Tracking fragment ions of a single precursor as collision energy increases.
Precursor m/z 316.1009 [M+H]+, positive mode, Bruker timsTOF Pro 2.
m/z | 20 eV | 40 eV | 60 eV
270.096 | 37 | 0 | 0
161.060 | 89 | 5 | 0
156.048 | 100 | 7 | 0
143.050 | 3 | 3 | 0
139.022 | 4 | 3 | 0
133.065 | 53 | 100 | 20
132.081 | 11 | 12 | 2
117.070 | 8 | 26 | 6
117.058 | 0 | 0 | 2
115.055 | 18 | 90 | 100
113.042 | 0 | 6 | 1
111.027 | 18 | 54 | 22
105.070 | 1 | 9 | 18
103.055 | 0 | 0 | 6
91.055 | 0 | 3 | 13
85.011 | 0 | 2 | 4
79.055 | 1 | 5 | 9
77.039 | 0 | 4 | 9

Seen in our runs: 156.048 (C7H10NOS+) tops the low-energy scan, 115.055 (C9H7+) tops the high-energy scan.
What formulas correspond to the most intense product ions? 270.096 C16H16NOS+; 161.060 C10H9O2+; 156.048 C7H10NOS+; 133.065 C9H9O+; 132.081 C9H10N+; 117.070 C9H9+; 115.055 C9H7+; 111.027 C6H7S+. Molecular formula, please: C17H17NO3S. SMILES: C1(NC(=O)C(C)c2cccs2)CC(C(=O)O)c2ccccc21.
